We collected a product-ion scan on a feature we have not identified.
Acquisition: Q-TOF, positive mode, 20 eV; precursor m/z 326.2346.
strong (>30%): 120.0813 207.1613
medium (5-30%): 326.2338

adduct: [M+H]+
formula: C19H27N5
smiles: CNc1ccccc1CNC1CCN(c2cc(C)nc(C)n2)CC1
